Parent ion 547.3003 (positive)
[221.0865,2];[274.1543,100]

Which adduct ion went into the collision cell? [2M+H]+. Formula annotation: C15H19N3O2. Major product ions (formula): 274.1543 C15H20N3O2+. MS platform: Bruker timsTOF Pro 2. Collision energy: 20 eV. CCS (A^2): 223.3.
